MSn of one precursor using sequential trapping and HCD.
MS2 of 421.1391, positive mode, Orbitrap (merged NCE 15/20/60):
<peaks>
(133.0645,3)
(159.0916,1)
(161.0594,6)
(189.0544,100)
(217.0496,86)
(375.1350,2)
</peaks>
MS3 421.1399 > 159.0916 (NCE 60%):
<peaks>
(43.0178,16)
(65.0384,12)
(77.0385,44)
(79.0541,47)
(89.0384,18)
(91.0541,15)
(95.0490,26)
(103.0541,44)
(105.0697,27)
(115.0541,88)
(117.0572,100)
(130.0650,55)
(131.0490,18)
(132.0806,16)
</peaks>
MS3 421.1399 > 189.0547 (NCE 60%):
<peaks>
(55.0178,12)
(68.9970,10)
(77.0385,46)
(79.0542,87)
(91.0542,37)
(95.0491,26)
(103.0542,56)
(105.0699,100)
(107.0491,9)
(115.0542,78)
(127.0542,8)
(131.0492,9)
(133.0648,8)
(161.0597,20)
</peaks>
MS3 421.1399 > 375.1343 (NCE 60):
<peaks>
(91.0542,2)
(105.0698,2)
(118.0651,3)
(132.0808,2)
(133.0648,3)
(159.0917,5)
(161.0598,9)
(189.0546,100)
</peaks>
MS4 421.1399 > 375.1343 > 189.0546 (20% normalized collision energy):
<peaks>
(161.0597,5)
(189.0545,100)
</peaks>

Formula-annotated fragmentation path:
C23H21N2O6+ -(C13H10O6)-> C10H11N2+
C23H21N2O6+ -(C12H12N2O3)-> C11H9O3+
C23H21N2O6+ -(CH2O2)-> C22H19N2O4+ -(C11H10N2O)-> C11H9O3+
{"adduct": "[M+H]+", "formula": "C23H20N2O6", "class": "Organic acids and derivatives / Carboxylic acids and derivatives", "smiles": "c1cc2c(C)c(CC(=O)NC(Cc3c[nH]c4ccccc34)C(=O)O)c(=O)oc2cc1O", "name": "EiM07-20340"}
